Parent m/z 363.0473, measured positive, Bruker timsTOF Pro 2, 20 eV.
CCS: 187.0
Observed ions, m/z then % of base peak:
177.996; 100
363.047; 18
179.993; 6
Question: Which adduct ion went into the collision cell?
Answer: [M+H]+
Question: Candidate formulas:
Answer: C16H11F5O2S (+0.1 ppm), C16H14N2O4S2 (+1.4 ppm), C9H6ClF3N10O (+9.3 ppm), C11H18Cl2FN2O4P (+9.7 ppm); 165 CHNOPSFCl formulas within 10 ppm
Question: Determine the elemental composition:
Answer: C16H14N2O4S2
Question: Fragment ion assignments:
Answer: 177.996 C8H4NO2S+
Question: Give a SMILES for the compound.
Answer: Cc1cc(NC(=O)c2csc(-c3ccoc3)n2)ccc1S(C)(=O)=O
